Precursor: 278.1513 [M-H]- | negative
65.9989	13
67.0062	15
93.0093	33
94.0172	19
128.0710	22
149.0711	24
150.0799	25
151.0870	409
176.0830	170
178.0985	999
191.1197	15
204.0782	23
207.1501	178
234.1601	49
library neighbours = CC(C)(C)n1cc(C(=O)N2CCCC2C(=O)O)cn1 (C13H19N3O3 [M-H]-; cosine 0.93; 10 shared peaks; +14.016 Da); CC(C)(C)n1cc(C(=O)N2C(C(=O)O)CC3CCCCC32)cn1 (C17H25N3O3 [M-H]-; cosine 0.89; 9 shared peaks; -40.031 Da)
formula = C14H21N3O3
fragments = 207.1501 C12H19N2O-; 178.0985 C9H12N3O-; 151.0870 C8H11N2O-
smiles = CC(C)(C)n1cc(C(=O)N2CCCCC2C(=O)O)cn1
instrument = Bruker timsTOF Pro 2
collision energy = 40 eV
ccs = 171.6
